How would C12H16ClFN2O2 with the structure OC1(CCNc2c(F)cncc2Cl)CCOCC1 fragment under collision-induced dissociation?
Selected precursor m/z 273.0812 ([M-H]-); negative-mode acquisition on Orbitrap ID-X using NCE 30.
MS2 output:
144.997:100 155.001:67 253.074:25 273.081:19 143.001:17 141.993:5
